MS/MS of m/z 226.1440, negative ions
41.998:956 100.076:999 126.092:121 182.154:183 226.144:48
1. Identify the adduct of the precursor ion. [M-H]-
2. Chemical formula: C12H21NO3
3. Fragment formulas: 182.154 C11H20NO-, 126.092 C7H12NO-, 100.076 C5H10NO-, 41.998 CNO-
4. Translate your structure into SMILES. CC(C)(C)C(=O)NC1CCC(C(=O)O)CC1
5. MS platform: Orbitrap ID-X
6. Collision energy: 60% (normalized)
